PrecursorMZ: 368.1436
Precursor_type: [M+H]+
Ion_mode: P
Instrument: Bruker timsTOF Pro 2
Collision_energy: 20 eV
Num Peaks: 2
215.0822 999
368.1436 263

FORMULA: C20H21N3O2S
SMILES: COc1cccc(-c2nc(C(=O)N(C)c3cccc(SC)c3)c(C)[nH]2)c1
